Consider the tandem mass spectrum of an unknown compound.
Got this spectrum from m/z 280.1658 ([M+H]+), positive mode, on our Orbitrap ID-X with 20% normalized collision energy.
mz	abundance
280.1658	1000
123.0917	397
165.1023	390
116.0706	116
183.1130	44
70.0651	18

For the [M+H]+ case the neutral comes to 280.1658 - 1.0073 = 279.1585 Da.
Tolerance 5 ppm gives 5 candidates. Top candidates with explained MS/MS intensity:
C14H21N3O3 +0.8 ppm, 100%
C12H23F2N3S +1.6 ppm, 43%
C11H22FN3O4 -3.3 ppm, 14%
C8H22N7O2P +4.5 ppm, 100%
Fragment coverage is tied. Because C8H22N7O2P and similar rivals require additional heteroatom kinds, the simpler C14H21N3O3 is chosen (+0.8 ppm; RDBE 6).
Working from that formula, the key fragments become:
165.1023 C9H13N2O+, loss of C5H9NO2
123.0917 C7H11N2+, loss of C7H11NO3
116.0706 C5H10NO2+, loss of C9H12N2O
Verdict: Cc1nn(C)c(C)c1CCC(=O)N1CCCC1C(=O)O (formula C14H21N3O3).
